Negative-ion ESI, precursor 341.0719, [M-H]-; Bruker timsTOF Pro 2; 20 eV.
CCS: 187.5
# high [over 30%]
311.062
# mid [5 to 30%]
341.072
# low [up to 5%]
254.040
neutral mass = 342.0787
formula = C16H14N4O3S
fragments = 311.062 C15H11N4O2S-
smiles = Cc1nnc(-c2cccc(C(=O)Nc3nc4c(s3)COCC4)c2)o1
name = 3-(5-methyl-1,3,4-oxadiazol-2-yl)-N-{4H,6H,7H-pyrano[4,3-d][1,3]thiazol-2-yl}benzamide
